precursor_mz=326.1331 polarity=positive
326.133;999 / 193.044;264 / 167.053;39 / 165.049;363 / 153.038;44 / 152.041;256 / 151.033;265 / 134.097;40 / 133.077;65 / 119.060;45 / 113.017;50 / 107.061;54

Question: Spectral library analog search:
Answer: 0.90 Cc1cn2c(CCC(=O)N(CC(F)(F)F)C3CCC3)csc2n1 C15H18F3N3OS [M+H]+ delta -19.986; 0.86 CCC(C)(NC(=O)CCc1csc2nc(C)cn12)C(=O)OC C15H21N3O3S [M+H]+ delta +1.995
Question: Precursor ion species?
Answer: [M+H]+
Question: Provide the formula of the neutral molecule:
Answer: C18H19N3OS
Question: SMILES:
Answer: Cc1cn2c(CCC(=O)NCC3Cc4ccccc43)csc2n1
Question: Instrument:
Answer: Bruker timsTOF Pro 2
Question: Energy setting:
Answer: 20/40/60 eV combined
Question: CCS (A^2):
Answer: 175.7
